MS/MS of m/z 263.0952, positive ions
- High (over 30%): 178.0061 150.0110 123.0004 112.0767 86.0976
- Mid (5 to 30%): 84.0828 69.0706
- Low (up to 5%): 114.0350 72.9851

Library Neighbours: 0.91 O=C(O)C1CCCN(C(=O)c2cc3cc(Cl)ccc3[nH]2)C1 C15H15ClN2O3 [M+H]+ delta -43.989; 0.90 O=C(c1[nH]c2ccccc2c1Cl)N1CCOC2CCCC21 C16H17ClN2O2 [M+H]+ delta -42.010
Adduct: [M+H]+
Candidate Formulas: C14H15ClN2O (+2.4 ppm), C12H20ClO2P (-3.9 ppm), C12H11FN4O2 (+5.0 ppm), C7H17F2N2O4P (-5.6 ppm), C8H16F2O7 (+5.8 ppm); 24 CHNOPSFCl formulas within 10 ppm
Formula: C14H15ClN2O
Precursor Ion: C14H16ClN2O+
Smiles: O=C(c1cc2cc(Cl)ccc2[nH]1)N1CCCCC1
Name: 5-chloro-2-(piperidine-1-carbonyl)-1H-indole
Instrument: Bruker timsTOF Pro 2
Collision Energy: 40 eV
Ccs: 162.3
